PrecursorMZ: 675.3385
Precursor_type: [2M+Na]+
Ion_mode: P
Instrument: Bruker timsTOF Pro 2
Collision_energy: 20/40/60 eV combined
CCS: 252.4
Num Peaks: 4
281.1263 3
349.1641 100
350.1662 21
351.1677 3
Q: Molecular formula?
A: C18H22N4O2
Q: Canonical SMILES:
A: O=C(CNC(=O)C1CCCC1)Nc1ccc(Cn2cccn2)cc1
